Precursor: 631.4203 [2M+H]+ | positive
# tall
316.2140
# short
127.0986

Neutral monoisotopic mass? 315.2059. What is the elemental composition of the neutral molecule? C17H25N5O. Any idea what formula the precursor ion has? C34H51N10O2+. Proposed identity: 1-[2-methyl-2-(2-methylphenyl)propyl]-3-[1-(4-methyl-4H-1,2,4-triazol-3-yl)ethyl]urea. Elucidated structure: Cc1ccccc1C(C)(C)CNC(=O)NC(C)c1nncn1C. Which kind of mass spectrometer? Bruker timsTOF Pro 2. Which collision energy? 20 eV. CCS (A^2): 243.5.
